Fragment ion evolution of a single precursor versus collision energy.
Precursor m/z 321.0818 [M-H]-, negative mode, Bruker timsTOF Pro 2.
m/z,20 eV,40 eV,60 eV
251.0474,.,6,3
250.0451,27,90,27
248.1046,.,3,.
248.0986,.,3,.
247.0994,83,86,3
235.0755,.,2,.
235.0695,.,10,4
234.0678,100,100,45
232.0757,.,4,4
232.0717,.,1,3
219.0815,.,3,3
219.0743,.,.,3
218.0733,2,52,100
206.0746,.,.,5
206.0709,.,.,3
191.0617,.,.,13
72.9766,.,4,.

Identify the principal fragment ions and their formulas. 250.0451 C14H8N3S-, 218.0733 C14H8N3-
Predicted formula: C17H14N4OS
Output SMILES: CNC(=O)CSc1nc2ccccc2c2nc3ccccc3n12
